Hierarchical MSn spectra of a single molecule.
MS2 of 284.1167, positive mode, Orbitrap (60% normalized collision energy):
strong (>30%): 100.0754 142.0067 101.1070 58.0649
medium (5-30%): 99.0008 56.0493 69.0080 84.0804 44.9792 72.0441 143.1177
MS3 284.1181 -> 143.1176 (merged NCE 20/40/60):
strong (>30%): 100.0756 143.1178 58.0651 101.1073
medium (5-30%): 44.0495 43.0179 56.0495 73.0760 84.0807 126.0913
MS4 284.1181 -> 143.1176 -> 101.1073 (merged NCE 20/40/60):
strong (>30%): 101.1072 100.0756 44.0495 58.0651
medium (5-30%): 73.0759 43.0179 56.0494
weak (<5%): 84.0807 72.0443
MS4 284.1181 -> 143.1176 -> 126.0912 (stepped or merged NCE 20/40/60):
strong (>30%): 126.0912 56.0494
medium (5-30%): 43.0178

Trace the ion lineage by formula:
C11H18N5O2S+ -(C4H3N3OS)-> C7H15N2O+ -(C2H2O)-> C5H13N2+
C11H18N5O2S+ -(C4H3N3OS)-> C7H15N2O+ -(H3N)-> C7H12NO+
Adduct: [M+H]+
Formula: C11H17N5O2S
Smiles: CC(=O)N1CCCN(C(=O)Nc2nnc(C)s2)CC1
